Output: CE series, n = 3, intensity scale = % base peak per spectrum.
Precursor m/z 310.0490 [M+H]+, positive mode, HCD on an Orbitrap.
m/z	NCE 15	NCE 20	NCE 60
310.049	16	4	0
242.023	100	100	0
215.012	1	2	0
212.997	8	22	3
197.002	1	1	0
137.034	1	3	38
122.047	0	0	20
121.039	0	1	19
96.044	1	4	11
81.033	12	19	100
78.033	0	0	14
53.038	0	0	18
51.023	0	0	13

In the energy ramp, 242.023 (C8H8N3O4S+) starts as the base peak and 81.033 (C5H5O+) ends as it.
Assigned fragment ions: 242.023 C8H8N3O4S+, 212.997 C7H5N2O4S+, 137.034 C6H5N2O2+, 122.047 C6H6N2O+, 121.039 C6H5N2O+, 96.044 C5H6NO+, 81.033 C5H5O+, 78.033 C5H4N+. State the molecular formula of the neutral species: C12H11N3O5S. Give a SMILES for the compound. Cc1nnc(-c2ccc(S(=O)(=O)NCc3ccco3)o2)o1. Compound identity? N-[(FURAN-2-YL)METHYL]-5-(5-METHYL-1,3,4-OXADIAZOL-2-YL)FURAN-2-SULFONAMIDE.
